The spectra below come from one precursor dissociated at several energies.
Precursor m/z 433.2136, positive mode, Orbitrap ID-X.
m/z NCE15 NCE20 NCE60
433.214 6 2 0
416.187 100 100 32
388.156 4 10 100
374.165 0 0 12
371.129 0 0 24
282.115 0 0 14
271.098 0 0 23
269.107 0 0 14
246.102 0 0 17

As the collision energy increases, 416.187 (C27H22N5+) gives way to 388.156 (C25H18N5+) as the dominant ion.
Adduct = [M+H]+
Fragments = 416.187 C27H22N5+; 388.156 C25H18N5+; 371.129 C25H15N4+; 271.098 C17H11N4+; 246.102 C16H12N3+
Formula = C27H24N6
Class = Pyridines and derivatives / Phenylpyridines
Smiles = Nc1ncccc1-c1nc2ccc(-c3ccccc3)nc2n1-c1ccc(C2(N)CCC2)cc1
Name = miransertib
